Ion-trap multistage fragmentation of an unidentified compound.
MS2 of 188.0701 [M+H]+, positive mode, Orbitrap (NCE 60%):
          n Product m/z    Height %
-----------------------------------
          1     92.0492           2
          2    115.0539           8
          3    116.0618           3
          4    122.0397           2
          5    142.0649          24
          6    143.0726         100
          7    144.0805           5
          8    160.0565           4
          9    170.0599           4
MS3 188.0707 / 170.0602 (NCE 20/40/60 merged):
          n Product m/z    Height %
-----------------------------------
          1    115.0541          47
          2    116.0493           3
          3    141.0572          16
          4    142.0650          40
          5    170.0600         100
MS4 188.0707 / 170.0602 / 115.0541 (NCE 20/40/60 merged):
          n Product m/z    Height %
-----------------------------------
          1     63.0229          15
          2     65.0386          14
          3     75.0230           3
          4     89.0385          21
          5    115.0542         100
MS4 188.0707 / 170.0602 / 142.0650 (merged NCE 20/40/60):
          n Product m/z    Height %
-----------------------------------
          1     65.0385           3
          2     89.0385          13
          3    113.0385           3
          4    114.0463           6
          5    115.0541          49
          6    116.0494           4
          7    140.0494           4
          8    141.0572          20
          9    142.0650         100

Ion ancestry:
C11H10NO2+, minus H2O gives C11H8NO+, minus C2HNO gives C9H7+
C11H10NO2+, minus H2O gives C11H8NO+, minus CO gives C10H8N+
Question: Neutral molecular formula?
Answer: C11H9NO2
Question: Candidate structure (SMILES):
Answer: O=C(O)Cc1ccc2cnccc2c1
Question: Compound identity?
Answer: 2-(isoquinolin-6-yl)acetic acid
